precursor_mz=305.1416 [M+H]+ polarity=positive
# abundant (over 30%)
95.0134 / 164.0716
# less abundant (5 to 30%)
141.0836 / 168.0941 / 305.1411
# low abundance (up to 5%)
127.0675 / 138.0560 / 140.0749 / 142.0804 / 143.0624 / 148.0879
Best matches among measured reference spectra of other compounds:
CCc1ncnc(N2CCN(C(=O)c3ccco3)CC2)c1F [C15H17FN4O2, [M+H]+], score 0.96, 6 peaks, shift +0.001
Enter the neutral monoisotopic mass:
304.1336
Chemical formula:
C15H17FN4O2
Index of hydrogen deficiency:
9
Functional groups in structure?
amide, piperazine, furan, pyrimidine, aryl fluoride
Proposed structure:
Cc1nc(C)c(F)c(N2CCN(C(=O)c3ccco3)CC2)n1
Instrument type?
Bruker timsTOF Pro 2
Collision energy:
40 eV
Collision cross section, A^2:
171.0
